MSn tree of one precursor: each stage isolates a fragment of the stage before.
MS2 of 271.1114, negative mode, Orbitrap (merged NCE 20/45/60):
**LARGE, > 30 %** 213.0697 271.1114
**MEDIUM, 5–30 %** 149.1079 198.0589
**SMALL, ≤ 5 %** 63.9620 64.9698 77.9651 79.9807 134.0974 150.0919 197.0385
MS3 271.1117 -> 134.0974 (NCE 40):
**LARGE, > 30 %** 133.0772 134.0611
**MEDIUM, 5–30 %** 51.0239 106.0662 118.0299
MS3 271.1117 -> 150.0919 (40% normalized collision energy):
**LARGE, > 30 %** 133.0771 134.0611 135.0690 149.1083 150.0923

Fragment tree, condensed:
C12H19N2O3S- -(C3H7NO3S)-> C9H12N-
{"adduct": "[M-H]-", "formula": "C12H20N2O3S", "smiles": "CC(O)CNS(=O)(=O)c1ccc(C(C)(C)C)nc1"}
